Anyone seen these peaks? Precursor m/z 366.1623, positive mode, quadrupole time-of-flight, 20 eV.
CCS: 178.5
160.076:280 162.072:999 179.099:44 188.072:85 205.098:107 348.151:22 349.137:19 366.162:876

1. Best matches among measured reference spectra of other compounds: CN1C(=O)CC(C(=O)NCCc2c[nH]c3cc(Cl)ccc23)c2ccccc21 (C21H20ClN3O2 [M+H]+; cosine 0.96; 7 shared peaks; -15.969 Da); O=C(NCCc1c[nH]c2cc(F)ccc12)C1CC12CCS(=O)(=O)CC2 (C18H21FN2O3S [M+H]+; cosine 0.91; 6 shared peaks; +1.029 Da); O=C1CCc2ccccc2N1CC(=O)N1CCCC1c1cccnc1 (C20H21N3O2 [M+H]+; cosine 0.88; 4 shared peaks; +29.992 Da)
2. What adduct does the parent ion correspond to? [M+H]+
3. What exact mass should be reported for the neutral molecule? 365.1540
4. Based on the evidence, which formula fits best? C21H20FN3O2
5. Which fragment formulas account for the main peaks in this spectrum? 205.098 C11H13N2O2+, 188.072 C11H10NO2+, 179.099 C10H12FN2+, 162.072 C10H9FN+
6. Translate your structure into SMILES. CN1C(=O)CC(C(=O)NCCc2c[nH]c3ccc(F)cc23)c2ccccc21
